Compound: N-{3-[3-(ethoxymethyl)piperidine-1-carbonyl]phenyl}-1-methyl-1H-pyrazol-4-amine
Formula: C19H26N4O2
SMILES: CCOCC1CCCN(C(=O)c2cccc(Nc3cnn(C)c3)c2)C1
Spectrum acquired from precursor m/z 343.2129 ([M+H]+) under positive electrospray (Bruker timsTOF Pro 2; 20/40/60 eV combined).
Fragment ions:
Ion m/z = 104.050,145.077,155.061,157.064,171.080,172.087,200.083,343.214
I(rel) = 7.5,14.0,31.1,16.7,6.6,42.9,100.0,34.9
